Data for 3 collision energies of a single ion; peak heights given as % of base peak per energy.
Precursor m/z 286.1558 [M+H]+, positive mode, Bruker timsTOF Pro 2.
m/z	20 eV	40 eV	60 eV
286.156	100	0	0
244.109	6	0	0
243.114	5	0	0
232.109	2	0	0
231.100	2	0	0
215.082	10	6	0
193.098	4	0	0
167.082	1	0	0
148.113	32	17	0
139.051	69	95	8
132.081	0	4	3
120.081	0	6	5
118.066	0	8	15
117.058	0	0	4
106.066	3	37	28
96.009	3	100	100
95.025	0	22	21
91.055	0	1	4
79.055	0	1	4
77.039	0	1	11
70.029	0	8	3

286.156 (C16H20N3O2+) is most intense at low collision energy but is overtaken by 96.009 (C4H2NO2+) at high collision energy.
Question: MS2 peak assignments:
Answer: 215.082 C12H11N2O2+; 148.113 C10H14N+; 139.051 C6H7N2O2+; 118.066 C8H8N+; 106.066 C7H8N+; 96.009 C4H2NO2+; 95.025 C4H3N2O+; 77.039 C6H5+
Question: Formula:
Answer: C16H19N3O2
Question: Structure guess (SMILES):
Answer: CCC1CN(c2ccccc2)CCN1C(=O)c1ccon1
